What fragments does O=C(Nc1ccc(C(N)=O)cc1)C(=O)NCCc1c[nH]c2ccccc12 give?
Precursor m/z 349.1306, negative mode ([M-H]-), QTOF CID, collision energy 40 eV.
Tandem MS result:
  135.0564 / 100 = C7H7N2O-
  92.0510 / 36 = C6H6N-
  117.0458 / 9 = C7H5N2-
Collision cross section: 190.0
